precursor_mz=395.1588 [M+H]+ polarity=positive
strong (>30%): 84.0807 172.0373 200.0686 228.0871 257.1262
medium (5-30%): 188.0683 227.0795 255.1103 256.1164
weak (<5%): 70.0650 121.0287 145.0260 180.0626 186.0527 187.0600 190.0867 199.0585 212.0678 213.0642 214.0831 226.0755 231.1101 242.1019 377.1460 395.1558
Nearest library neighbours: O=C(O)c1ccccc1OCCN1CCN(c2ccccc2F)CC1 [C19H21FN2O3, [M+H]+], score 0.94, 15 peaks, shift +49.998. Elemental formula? C20H21F3N2O3. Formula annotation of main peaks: 257.1262 C13H16F3N2+; 200.0686 C10H9F3N+; 84.0807 C5H10N+. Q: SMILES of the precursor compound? O=C(O)c1ccccc1OCCN1CCN(c2cccc(C(F)(F)F)c2)CC1. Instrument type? Bruker timsTOF Pro 2. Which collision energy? 40 eV. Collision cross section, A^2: 192.6.
